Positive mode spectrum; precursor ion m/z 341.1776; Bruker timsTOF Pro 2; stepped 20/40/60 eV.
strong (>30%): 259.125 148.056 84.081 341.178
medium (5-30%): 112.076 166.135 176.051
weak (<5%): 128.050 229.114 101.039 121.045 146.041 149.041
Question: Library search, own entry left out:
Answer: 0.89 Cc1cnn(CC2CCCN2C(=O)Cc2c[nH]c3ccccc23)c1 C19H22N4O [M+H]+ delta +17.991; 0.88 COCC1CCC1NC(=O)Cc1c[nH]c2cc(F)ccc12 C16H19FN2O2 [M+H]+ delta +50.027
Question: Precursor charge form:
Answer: [M+H]+
Question: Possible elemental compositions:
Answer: C19H21FN4O (+1.1 ppm), C18H28O4S (-1.5 ppm), C9H25ClN10S (+8.9 ppm); 43 CHNOPSFCl formulas within 10 ppm
Question: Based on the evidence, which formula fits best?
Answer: C19H21FN4O
Question: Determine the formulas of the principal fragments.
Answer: 259.125 C15H16FN2O+; 176.051 C10H7FNO+; 148.056 C9H7FN+; 112.076 C6H10NO+; 84.081 C5H10N+
Question: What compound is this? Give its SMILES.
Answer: Cc1cnn(CC2CCCN2C(=O)Cc2c[nH]c3cc(F)ccc23)c1
